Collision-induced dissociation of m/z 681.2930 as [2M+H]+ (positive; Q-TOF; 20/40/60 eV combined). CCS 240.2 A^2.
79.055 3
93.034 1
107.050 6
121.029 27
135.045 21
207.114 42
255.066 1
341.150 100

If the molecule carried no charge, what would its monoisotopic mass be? 340.1423
What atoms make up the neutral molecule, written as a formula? C19H20N2O4
Annotate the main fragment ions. 341.150 C19H21N2O4+, 207.114 C11H15N2O2+, 121.029 C7H5O2+
What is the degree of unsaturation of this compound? 11
Can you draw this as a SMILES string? N1(C(=O)c2cccc(O)c2)CCN(C(=O)C2CC2c2ccco2)CC1
